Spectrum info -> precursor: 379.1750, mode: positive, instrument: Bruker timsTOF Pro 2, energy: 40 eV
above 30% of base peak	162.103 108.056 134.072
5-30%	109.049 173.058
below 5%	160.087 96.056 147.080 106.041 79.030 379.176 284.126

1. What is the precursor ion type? [M+H]+
2. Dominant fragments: 173.058 C9H8F3+, 162.103 C9H12N3+, 160.087 C9H10N3+
3. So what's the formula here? C19H21F3N4O
4. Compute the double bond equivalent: 10
5. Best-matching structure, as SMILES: O=C(CC(c1ccccc1)C(F)(F)F)NC1CCN(c2ncccn2)CC1
